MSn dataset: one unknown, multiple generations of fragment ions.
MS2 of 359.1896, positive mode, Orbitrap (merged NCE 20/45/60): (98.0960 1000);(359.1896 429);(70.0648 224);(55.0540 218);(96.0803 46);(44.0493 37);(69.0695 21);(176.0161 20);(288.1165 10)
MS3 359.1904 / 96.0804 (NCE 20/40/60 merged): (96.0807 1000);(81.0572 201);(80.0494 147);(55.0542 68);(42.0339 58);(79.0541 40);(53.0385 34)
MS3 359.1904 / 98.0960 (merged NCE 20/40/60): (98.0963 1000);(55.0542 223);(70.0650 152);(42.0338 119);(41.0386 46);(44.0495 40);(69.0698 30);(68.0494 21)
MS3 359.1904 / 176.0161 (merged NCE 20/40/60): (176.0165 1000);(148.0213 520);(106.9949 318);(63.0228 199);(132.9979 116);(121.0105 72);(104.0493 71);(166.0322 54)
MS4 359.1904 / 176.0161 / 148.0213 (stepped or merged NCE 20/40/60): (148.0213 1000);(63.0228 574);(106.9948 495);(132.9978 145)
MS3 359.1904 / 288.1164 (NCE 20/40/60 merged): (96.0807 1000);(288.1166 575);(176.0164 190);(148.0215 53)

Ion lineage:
C19H27N4OS+, minus C13H17N3OS gives C6H10N+
C19H27N4OS+, minus C13H15N3OS gives C6H12N+
C19H27N4OS+, minus C10H21N3 gives C9H6NOS+, minus CO gives C8H6NS+
C19H27N4OS+, minus C4H9N gives C15H18N3OS+
Ionization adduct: [M+H]+. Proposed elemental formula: C19H26N4OS. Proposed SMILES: Cc1nc2ccc(C(=O)NC3CCN(C4CCN(C)CC4)C3)cc2s1.
